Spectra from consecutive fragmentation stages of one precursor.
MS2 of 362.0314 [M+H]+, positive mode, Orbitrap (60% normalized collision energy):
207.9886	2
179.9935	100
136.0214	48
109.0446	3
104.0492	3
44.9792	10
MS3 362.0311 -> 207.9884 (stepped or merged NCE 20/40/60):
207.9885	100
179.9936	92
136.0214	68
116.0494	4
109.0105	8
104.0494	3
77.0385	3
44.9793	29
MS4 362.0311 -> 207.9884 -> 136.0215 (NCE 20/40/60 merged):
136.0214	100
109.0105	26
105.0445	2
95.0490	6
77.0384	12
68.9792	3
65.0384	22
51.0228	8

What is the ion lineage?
C17H13FNO3S2+ -(C8H7FO2)-> C9H6NOS2+ -(C2OS)-> C7H6NS+
Assigned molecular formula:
C17H12FNO3S2
Structure, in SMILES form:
O=C(CSc1nc2ccccc2s1)OCC(=O)c1ccc(F)cc1
